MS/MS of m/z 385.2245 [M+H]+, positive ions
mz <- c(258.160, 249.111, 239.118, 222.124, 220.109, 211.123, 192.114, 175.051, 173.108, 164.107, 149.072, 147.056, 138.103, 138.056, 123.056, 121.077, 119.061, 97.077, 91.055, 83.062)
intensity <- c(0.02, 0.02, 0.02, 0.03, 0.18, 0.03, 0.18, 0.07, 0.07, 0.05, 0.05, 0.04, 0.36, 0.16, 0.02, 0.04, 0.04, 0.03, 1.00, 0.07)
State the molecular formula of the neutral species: C21H28N4O3
Elemental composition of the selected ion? C21H29N4O3+
Neutral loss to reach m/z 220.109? C10H15NO
Which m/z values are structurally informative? 91.055 = benzyl/tropylium
Structural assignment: CCN1C(=O)CC(C(=O)N(CCOC)Cc2ccccc2)C1c1nccn1C
Which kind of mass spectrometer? Bruker timsTOF Pro 2
Which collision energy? 40 eV
Collision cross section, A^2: 190.8
